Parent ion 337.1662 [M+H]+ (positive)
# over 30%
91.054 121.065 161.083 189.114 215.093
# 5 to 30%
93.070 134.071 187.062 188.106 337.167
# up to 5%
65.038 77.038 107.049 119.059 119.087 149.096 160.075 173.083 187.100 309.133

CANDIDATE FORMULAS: C19H20N4O2 (+0.9 ppm), C18H25ClN2O2 (-4.6 ppm), C12H25FN6S2 (+6.9 ppm); 44 CHNOPSFCl formulas within 10 ppm
FORMULA: C19H20N4O2
FRAGMENTS: 215.093 C11H11N4O+; 189.114 C10H13N4+; 187.062 C9H7N4O+; 161.083 C8H9N4+; 121.065 C8H9O+; 93.070 C7H9+; 91.054 C7H7+; 77.038 C6H5+
DIAGNOSTIC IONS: 91.054 = benzyl/tropylium, 77.038 = phenyl
RDBE: 12
SMILES: c1(CC(=O)Nc2cccc(-c3nncn3CC)c2)ccccc1OC
INSTRUMENT: Bruker timsTOF Pro 2
COLLISION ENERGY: 40 eV
CCS: 186.4
